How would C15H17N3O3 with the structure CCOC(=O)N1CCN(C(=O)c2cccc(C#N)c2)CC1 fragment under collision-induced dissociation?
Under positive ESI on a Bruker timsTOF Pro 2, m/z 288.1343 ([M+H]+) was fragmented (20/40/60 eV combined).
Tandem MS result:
130.030 1.00 | 102.034 0.49 | 242.093 0.16 | 288.135 0.05 | 216.114 0.05 | 75.023 0.03
